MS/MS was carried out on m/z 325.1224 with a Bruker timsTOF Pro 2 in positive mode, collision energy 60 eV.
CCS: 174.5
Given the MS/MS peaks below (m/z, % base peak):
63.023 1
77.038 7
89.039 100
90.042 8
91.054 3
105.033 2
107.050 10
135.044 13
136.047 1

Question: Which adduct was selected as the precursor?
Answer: [M+H]+
Question: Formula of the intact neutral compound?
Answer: C15H20N2O4S
Question: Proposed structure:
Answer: O=C(c1cccc(CO)c1)N1CCC(S(=O)(=O)NC2CC2)C1
